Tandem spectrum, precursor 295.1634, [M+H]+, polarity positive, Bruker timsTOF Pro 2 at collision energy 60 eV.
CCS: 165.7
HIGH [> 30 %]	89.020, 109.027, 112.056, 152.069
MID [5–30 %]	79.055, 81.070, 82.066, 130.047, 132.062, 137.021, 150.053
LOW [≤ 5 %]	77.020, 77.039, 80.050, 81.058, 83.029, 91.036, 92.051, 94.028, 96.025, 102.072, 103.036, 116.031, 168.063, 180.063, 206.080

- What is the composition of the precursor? C13H22F3N2O2+
- Assigned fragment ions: 152.069 C6H9F3N+, 109.027 C4H4F3+, 89.020 C4H3F2+
- Determine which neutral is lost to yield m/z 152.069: C7H13NO2
- Elemental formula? C13H21F3N2O2
- Double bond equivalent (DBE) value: 3
- Which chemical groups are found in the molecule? amide, alcohol, tertiary amine, pyrrolidine, trifluoromethyl
- Propose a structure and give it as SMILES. CN1CC(C(=O)NCC2(CO)CCC2)C(C(F)(F)F)C1
